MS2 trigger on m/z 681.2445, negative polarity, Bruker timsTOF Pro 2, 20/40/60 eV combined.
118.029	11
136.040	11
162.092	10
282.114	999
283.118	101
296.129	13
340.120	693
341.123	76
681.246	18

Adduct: [2M-H]-
Formula: C19H19NO5
Fragments: 340.120 C19H18NO5-; 282.114 C17H16NO3-
Rdbe: 11
Smiles: Cc1cccc2c1CC(NC(=O)c1ccc(OCC(=O)O)cc1)CO2
